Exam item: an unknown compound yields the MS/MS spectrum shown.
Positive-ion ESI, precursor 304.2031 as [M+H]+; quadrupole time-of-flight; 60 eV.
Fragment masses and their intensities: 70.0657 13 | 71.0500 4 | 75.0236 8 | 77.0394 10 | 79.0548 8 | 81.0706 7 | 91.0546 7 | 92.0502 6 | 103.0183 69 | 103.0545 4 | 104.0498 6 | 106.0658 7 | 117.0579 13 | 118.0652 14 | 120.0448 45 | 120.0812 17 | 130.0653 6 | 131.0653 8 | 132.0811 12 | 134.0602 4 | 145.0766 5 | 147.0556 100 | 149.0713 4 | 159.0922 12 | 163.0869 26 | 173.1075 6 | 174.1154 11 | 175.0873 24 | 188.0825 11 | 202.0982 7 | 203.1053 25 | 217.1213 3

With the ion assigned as [M+H]+, the free molecule has mass 304.2031 - 1.0073 = 303.1958.
Against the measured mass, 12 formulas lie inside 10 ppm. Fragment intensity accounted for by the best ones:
C17H25N3O2 +3.8 ppm, 98%
C12H26ClN7 +6.6 ppm, 64%
C10H22FN9O +8.9 ppm, 29%
C22H25N -9.5 ppm, 28%
C12H26ClN7 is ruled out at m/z 71.0500, a fragment that C17H25N3O2 explains as C4H7O+.
Formula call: C17H25N3O2 | +3.8 ppm | RDBE 7
Identify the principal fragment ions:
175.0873 C10H11N2O+, loss of C7H15NO
163.0869 C9H11N2O+, loss of C8H15NO
147.0556 C8H7N2O+, loss of C9H19NO
120.0448 C7H6NO+, loss of C10H20N2O
103.0183 C7H3O+, loss of C10H23N3O
Substructure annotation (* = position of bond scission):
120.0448 *c1ccc(C(N)=O)cc1
103.0183 *C(=O)c1ccc(*)cc1
Hence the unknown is NC(=O)c1ccc(N2CCN(CCC3CCCO3)CC2)cc1, corresponding to C17H25N3O2.
Why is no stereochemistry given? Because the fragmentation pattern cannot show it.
